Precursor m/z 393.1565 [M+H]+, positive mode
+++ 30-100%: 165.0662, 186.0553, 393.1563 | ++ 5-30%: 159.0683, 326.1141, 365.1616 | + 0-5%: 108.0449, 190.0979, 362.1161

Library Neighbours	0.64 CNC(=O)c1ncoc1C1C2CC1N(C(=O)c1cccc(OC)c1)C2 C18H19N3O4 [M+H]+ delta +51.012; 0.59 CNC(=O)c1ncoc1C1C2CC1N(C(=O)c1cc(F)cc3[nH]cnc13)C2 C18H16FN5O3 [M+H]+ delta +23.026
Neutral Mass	392.1485
Candidate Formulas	C21H20N4O4 (+2.0 ppm), C15H21N8O3P (+4.6 ppm), C15H28ClF3N2O2S (-5.1 ppm), C17H16N10O2 (+8.8 ppm), C16H23ClF6N2 (+9.8 ppm); 139 CHNOPSFCl formulas within 10 ppm
Formula	C21H20N4O4
Fragments	365.1616 C20H21N4O3+, 186.0553 C11H8NO2+, 165.0662 C8H9N2O2+
Smiles	CNC(=O)c1ncoc1C1C2CC1N(C(=O)c1cc(OC)nc3ccccc13)C2
Instrument	Bruker timsTOF Pro 2
Collision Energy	20 eV
Ccs	184.6
